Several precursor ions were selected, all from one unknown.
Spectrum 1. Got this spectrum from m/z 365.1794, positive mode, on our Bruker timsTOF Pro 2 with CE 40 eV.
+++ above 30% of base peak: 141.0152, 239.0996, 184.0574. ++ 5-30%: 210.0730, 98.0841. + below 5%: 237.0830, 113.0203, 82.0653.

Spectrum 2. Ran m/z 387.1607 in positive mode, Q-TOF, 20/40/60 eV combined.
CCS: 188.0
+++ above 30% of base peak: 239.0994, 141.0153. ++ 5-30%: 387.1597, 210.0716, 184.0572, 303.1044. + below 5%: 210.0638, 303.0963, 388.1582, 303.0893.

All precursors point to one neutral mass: 364.1721 from 365.1794 as [M+H]+, 364.1715 from 387.1607 as [M+Na]+.
Q: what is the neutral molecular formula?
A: C18H22F2N4O2
Q: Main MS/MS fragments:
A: from the [M+Na]+ precursor, 239.0994 C12H13F2N2O+; 184.0572 C9H8F2NO+; 141.0153 C7H3F2O+
Q: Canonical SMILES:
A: CC(C)Cc1nc(CN2CCN(C(=O)c3cc(F)ccc3F)CC2)no1
